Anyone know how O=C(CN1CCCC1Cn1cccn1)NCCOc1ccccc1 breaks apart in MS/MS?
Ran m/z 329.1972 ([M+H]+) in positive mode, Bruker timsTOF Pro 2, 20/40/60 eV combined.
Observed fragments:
68.0497/0.025 C4H6N+
81.0572/0.029 C5H7N+
84.0808/0.065 C5H10N+
94.0655/0.021 C6H8N+
96.0810/1.000 C6H10N+
112.0761/0.053 C6H10NO+
113.0715/0.028 C5H9N2O+
124.0759/0.027 C7H10NO+
137.1079/0.023 C8H13N2+
150.0918/0.041 C9H12NO+
164.1190/0.291 C9H14N3+
261.1605/0.510 C15H21N2O2+
329.1977/0.578 C18H25N4O2+
Ion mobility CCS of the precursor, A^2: 178.8
